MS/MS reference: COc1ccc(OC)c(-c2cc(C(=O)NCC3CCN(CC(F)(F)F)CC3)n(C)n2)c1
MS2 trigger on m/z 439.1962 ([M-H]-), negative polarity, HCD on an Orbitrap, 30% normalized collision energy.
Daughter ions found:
54.0344 59 C3H4N-
162.0560 6
217.0984 100 C12H13N2O2-
261.0885 8
439.1991 14
